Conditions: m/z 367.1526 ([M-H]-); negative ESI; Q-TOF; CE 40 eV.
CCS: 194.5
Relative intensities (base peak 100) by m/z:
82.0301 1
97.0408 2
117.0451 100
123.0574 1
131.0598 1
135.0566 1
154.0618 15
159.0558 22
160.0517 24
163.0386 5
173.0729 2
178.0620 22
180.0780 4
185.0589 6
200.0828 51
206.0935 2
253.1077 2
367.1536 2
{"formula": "C18H20N6O3", "smiles": "Cn1c(N2CCC(NC(=O)c3ccn4nccc4c3)C2)cc(=O)n(C)c1=O"}
